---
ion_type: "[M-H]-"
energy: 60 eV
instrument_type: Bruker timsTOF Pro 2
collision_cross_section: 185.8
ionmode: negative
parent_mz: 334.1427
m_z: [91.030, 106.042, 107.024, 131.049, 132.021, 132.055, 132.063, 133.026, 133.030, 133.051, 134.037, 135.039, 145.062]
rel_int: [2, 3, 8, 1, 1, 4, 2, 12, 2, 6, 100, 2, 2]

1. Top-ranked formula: C17H17N7O
2. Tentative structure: O=c1[nH]c2cccnc2n1C1CCN(c2ncnc3[nH]ccc23)CC1
